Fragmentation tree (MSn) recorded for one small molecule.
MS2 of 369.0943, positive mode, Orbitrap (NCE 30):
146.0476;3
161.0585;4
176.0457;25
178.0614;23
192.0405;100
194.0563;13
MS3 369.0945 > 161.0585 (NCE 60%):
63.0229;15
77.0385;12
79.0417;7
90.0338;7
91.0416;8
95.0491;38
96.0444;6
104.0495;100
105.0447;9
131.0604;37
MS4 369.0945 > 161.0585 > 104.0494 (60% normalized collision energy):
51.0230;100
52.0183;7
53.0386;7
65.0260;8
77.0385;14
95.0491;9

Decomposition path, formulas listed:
C16H13N6O5+ -(C8H6N3O4)-> C8H7N3O+
Q: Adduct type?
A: [M+H]+
Q: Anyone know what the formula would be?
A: C16H12N6O5
Q: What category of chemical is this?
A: Benzimidazoles
Q: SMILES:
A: O=[N+]([O-])c1ccc2nc(COCc3nc4ccc([N+](=O)[O-])cc4[nH]3)[nH]c2c1
